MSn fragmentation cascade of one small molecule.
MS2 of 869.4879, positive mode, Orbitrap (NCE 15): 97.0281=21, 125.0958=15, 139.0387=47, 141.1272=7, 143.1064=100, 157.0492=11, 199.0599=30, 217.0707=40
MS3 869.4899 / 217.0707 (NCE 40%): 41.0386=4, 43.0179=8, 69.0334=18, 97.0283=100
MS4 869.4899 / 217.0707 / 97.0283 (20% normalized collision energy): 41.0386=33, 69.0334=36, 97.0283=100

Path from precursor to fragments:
C45H73O16+, minus C36H60O10 gives C9H13O6+, minus C4H8O4 gives C5H5O2+
Anyone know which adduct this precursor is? [M+H]+. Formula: C45H72O16. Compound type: Steroids and steroid derivatives / Steroidal glycosides. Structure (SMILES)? CC(=O)OC1COC(OC2CCC34CC35CCC3(C)C(C6(C)CCC(C(C)(C)O)O6)C(O)CC3(C)C5CC(OC3OC(CO)C(O)C(O)C3O)C4C2(C)C)C(OC(C)=O)C1O. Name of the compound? Isoastragaloside I. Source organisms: Astragalus mongholicus, Astragalus membranaceus and 1 more.
